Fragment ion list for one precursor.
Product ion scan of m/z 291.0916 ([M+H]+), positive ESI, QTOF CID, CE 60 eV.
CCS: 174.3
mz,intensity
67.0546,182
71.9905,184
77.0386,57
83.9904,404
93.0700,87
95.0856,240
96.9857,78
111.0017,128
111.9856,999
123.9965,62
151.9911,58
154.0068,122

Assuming [M+H]+, subtracting the adduct gives 291.0916 - 1.0073 = 290.0843 Da for the neutral.
Of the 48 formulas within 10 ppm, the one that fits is C13H14N4O2S (+2.0 ppm, RDBE 9).
Product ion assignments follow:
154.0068 C5H4N3OS+, loss of C8H11NO
151.9911 C5H2N3OS+, loss of C8H13NO
123.9965 C4H2N3S+, loss of C9H13NO2
95.0856 C7H11+, loss of C6H4N4O2S
93.0700 C7H9+, loss of C6H6N4O2S
83.9904 C3H2NS+, loss of C10H13N3O2
67.0546 C5H7+, loss of C8H8N4O2S
Note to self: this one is O=C(NCC12CCCC1C2)c1nnc(-c2cscn2)o1, C13H14N4O2S.
